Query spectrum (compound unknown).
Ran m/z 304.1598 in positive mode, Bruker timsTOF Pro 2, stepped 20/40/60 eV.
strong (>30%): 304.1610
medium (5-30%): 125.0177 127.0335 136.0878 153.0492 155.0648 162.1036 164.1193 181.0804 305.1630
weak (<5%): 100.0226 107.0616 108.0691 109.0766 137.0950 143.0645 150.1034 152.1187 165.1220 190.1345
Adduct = [M+H]+
Fragments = 181.0804 C9H13N2S+, 164.1193 C9H14N3+, 162.1036 C9H12N3+, 155.0648 C7H11N2S+, 153.0492 C7H9N2S+, 136.0878 C7H10N3+, 127.0335 C5H7N2S+, 125.0177 C5H5N2S+
Formula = C15H21N5S
Rdbe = 8
Smiles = Cc1cc(N2CCCN(c3nc(C)cs3)CC2)nc(C)n1
